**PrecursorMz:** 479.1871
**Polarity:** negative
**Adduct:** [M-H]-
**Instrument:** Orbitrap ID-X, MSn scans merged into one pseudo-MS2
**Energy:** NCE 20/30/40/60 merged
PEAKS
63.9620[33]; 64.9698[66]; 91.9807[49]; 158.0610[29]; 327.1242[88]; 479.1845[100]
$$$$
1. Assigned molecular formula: C24H28N6O3S
2. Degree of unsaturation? 14
3. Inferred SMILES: Cc1cc2cc(Oc3ccnc(Nc4cccc(CS(=O)(=O)NCCN(C)C)c4)n3)ccc2[nH]1
4. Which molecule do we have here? Sulfatinib
